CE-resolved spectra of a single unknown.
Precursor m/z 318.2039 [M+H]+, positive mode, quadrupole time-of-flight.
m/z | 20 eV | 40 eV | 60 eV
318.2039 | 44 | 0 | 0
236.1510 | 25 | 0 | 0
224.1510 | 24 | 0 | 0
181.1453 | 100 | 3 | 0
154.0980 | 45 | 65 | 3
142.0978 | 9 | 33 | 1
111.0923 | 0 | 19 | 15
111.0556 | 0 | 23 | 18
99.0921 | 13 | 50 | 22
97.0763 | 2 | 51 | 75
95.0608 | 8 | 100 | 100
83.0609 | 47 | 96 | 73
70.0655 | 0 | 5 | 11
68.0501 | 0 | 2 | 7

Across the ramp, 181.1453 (C9H17N4+) is the base peak at the low end and 95.0608 (C5H7N2+) at the high end.
Major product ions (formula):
236.1510 C11H18N5O+; 224.1510 C10H18N5O+; 181.1453 C9H17N4+; 154.0980 C7H12N3O+; 142.0978 C6H12N3O+; 111.0923 C6H11N2+; 111.0556 C5H7N2O+; 99.0921 C5H11N2+
What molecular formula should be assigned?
C15H23N7O
Annotation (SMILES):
Cc1n[nH]cc1CNC(=O)N1CCN(C)C(c2nccn2C)C1
